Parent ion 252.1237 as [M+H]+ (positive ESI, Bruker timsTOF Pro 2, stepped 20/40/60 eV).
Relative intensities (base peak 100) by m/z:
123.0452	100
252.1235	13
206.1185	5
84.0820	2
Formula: C13H17NO4
Groups: carboxylic acid, amide, pyrrolidine, furan
Smiles: C1N(C(=O)c2oc(C)cc2C)CCC1(C)C(=O)O
